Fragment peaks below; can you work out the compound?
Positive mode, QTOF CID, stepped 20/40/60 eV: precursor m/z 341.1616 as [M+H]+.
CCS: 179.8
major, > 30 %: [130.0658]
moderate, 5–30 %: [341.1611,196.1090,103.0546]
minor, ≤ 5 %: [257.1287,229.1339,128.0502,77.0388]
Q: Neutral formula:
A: C18H20N4O3
Q: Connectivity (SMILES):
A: COC1CC(c2nc(C)no2)N(C(=O)Cn2ccc3ccccc32)C1
